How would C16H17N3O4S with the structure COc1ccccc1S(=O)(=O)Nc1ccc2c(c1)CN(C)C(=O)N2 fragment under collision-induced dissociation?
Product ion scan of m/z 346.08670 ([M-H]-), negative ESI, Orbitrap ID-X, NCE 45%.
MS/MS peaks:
41.99812	25
108.02132	16
175.07460	74
176.08260	62
189.05380	30
209.07072	20
266.09250	100
267.10022	69
330.05383	67
346.08524	86
